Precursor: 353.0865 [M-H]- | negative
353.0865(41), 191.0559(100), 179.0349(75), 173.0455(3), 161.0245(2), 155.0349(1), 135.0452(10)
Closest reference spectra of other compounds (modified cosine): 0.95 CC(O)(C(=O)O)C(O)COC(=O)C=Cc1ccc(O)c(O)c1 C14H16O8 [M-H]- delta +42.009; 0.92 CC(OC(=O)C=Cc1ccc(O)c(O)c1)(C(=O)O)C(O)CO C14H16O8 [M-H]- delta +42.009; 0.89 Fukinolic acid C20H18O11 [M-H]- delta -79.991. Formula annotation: C16H18O9. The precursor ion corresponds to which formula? C16H17O9-. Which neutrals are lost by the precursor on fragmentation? C9H6O3 (a caffeoyl unit) to 191.0559. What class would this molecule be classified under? Organooxygen compounds / Alcohols and polyols. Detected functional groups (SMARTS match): carboxylic acid, ester, phenol, alcohol, benzene ring. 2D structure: O=C(C=Cc1ccc(O)c(O)c1)OC1CC(O)(C(=O)O)CC(O)C1O. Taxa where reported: Malus pumila, Malus domestica, Hypericum perforatum and 419 more. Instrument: Orbitrap ID-X. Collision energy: NCE 20.
